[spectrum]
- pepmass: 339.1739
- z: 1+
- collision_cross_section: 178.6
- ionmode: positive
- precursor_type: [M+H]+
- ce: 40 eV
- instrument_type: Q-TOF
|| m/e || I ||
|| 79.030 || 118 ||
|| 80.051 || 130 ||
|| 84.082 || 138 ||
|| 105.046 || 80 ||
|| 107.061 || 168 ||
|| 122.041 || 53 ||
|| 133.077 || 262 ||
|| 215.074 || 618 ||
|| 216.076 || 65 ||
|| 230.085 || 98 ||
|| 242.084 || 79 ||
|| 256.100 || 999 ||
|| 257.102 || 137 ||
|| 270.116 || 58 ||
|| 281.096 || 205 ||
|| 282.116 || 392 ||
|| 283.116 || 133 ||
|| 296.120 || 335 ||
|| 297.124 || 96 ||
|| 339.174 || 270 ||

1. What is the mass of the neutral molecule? 338.1655
2. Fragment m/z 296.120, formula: C15H13FN6+
3. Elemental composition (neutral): C18H19FN6
4. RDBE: 12
5. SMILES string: Fc1ccccc1-c1nnc2ccc(N3CCN(C4CC4)CC3)nn12
6. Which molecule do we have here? 1-cyclopropyl-4-[3-(2-fluorophenyl)-[1,2,4]triazolo[4,3-b]pyridazin-6-yl]piperazine
